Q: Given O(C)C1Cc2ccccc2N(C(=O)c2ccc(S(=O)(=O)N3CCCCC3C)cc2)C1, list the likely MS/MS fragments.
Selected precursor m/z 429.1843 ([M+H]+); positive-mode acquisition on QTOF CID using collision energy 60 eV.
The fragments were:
77.039 58
78.001 4
83.086 4
104.026 4
105.034 100
120.044 4
130.065 2
132.045 4
132.081 3
145.089 5
146.063 4
159.105 18
174.127 4
202.123 93
223.067 5
266.084 3
Ion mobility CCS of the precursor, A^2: 205.0
